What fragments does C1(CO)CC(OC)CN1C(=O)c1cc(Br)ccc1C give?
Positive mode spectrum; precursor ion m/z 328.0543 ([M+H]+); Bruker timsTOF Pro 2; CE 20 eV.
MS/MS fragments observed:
{"mz": [82.066, 114.092, 196.960, 296.029, 310.044, 328.055],
 "intensity": [3, 22, 100, 2, 4, 69],
 "ion": ["C5H8N+", "C6H12NO+", "C8H6BrO+", "C13H15BrNO2+", "C14H17BrNO2+", "C14H19BrNO3+"]}
